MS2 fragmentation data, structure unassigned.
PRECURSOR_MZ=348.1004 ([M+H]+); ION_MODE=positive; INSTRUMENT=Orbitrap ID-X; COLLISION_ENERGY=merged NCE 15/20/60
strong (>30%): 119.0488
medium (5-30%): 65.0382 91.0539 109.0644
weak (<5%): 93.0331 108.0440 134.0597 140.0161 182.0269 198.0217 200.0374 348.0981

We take [M+H]+, so the intact neutral weighs 348.1004 - 1.0073 = 347.0931 Da.
Candidates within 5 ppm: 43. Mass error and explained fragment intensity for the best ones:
C11H18ClN7O2S 0.0 ppm, 100%
C10H18N7O3PS +0.5 ppm, 100%
C16H17N3O4S -2.5 ppm, 100%
Fragment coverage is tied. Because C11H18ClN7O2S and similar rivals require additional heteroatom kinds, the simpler C16H17N3O4S is chosen (-2.5 ppm; RDBE 10).
Explained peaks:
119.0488 C8H7O+, loss of C8H11N3O3S
91.0539 C7H7+, loss of C9H11N3O4S
Fragment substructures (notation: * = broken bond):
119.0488 *C(=O)c1cccc(C)c1
91.0539 *c1cccc(C)c1
Candidate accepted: CC(=O)Nc1ccc(S(=O)(=O)NNC(=O)c2cccc(C)c2)cc1, C16H17N3O4S.
